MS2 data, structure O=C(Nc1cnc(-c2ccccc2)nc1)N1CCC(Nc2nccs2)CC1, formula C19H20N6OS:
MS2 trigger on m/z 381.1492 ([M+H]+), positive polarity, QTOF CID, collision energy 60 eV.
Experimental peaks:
198.0670 100 C11H8N3O+
171.0565 9
170.0710 3 C10H8N3+
128.0505 4
120.0195 6 C5H2N3O+
116.0491 2
104.0499 3
101.0182 3 C3H5N2S+
Ion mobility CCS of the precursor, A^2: 186.1
